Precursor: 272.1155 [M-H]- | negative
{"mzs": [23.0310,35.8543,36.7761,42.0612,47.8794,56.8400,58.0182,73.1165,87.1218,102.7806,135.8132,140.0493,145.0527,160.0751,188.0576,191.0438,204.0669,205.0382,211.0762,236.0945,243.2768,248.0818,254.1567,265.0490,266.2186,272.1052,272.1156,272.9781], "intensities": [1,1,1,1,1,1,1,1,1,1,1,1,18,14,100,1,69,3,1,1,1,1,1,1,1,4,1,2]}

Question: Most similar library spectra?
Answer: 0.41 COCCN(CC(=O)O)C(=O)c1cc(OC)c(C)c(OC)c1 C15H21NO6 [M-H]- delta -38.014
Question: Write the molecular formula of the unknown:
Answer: C13H15N5O2
Question: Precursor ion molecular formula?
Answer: C13H14N5O2-
Question: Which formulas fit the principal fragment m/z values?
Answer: 188.0576 C8H6N5O-; 145.0527 C7H5N4-
Question: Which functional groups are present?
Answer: amide; alcohol; pyridine
Question: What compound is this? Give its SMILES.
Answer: CC1(O)CC(NC(=O)c2ccnc(-n3cncn3)c2)C1
Question: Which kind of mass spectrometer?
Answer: Bruker timsTOF Pro 2
Question: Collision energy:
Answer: stepped 20/40/60 eV
Question: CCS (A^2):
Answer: 176.0
